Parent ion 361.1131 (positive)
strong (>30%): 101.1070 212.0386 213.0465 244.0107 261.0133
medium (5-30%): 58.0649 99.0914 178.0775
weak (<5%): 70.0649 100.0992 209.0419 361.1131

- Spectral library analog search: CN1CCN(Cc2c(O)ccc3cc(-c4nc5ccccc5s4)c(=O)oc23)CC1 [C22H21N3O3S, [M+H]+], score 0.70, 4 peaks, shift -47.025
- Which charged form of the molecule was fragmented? [M+H]+
- Top-ranked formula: C19H21ClN2OS
- Assigned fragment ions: 261.0133 C14H10ClOS+, 244.0107 C14H9ClS+, 213.0465 C14H10Cl+, 212.0386 C14H9Cl+, 101.1070 C5H13N2+
- Which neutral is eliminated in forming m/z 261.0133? C5H12N2
- Candidate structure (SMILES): CN1CCN(C2Cc3ccccc3[S+]([O-])c3ccc(Cl)cc32)CC1
- Can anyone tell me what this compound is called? 1-(8-chloro-5-oxido-10,11-dihydrodibenzo[b,f]thiepin-10-yl)-4-methylpiperazine
- MS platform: Orbitrap ID-X
- Which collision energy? NCE 45%
